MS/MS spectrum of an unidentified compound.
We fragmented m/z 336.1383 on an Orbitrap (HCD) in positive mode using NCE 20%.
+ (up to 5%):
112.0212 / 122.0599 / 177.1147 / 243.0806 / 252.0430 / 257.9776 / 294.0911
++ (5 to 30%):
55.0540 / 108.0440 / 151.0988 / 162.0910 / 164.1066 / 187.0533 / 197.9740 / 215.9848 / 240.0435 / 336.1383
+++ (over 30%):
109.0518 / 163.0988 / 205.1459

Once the [M+H]+ adduct is accounted for, M = 336.1383 - 1.0073 = 335.1310 Da.
28 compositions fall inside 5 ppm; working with C16H21N3O3S (+2.0 ppm; RDBE 8).
How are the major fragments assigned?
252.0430 C10H10N3O3S+, loss of C6H12
240.0435 C9H10N3O3S+, loss of C7H12
187.0533 C7H11N2O2S+, loss of C9H11NO
151.0988 C9H13NO+, loss of C7H9N2O2S
109.0518 C6H7NO+, loss of C10H15N2O2S
108.0440 C6H6NO+, loss of C10H16N2O2S
55.0540 C4H7+, loss of C12H15N3O3S
Rough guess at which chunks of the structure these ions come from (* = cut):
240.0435 *Oc1ccccc1NS(=O)(=O)c1ccnn1*
187.0533 *S(=O)(=O)c1ccnn1C1CCC1
151.0988 *Nc1ccccc1OC(C)C
109.0518 *Nc1ccccc1O*
The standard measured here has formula C16H21N3O3S and structure CC(C)Oc1ccccc1NS(=O)(=O)c1ccnn1C1CCC1.
